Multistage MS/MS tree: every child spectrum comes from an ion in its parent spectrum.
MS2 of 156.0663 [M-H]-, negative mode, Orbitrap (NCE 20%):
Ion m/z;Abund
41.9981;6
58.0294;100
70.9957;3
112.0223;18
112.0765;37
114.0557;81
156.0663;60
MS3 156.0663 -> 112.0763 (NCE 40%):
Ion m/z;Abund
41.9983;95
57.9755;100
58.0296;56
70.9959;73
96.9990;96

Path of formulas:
C7H10NO3- -(CO2)-> C6H10NO-
formula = C7H11NO3
smiles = CC(=O)N1CCC(C(=O)O)C1
